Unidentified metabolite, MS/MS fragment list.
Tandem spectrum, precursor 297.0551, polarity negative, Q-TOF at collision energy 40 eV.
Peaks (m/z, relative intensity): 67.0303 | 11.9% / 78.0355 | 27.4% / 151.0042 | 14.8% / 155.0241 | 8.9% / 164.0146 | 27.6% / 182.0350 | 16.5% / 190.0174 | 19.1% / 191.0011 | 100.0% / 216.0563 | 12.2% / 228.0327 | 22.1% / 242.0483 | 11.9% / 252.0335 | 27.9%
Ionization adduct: [M-H]-. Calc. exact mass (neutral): 298.0621. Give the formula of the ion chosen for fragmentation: C15H10ClN4O-. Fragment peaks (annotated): 190.0174 C9H5ClN3-; 182.0350 C10H4N3O-; 78.0355 C5H4N-; 67.0303 C3H3N2-. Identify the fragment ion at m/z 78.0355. C5H4N-. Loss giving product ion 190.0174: C6H5NO. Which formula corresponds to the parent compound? C15H11ClN4O. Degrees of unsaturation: 12. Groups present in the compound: amide; benzene ring; pyridine; pyrazole; aryl chloride. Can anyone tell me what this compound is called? N-[3-chloro-2-(1H-pyrazol-1-yl)phenyl]pyridine-3-carboxamide. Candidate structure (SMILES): O=C(Nc1cccc(Cl)c1-n1cccn1)c1cccnc1.
